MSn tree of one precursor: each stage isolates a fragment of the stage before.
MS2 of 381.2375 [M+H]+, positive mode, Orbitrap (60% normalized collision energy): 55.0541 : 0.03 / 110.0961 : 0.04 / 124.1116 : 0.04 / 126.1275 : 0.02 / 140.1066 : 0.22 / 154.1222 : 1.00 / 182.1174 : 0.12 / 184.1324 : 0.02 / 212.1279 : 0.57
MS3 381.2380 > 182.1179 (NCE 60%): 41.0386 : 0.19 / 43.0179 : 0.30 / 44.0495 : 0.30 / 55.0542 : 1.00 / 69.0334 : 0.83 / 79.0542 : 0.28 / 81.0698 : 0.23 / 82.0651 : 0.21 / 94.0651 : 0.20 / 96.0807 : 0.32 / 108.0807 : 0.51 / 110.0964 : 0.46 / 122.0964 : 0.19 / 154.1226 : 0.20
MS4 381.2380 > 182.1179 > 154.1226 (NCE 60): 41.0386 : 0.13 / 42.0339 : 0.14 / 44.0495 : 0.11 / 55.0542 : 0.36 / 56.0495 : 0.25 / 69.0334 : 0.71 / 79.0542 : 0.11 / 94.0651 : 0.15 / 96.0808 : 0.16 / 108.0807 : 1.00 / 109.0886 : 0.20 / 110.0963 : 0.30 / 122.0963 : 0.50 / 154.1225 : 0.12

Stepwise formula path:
C20H33N2O5+ -(C10H17NO3)-> C10H16NO2+ -(CO)-> C9H16NO+
FORMULA: C20H32N2O5
SMILES: CC1(C)CN(C(=O)COCC(=O)N2CC(C)(C)C3COCC32)C2COCC21
